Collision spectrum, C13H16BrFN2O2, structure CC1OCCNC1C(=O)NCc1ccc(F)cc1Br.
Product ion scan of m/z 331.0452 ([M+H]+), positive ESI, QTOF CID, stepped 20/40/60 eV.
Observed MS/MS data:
strong (>30%): 100.0760
medium (5-30%): 82.0656 186.9559 331.0453
weak (<5%): 108.0373
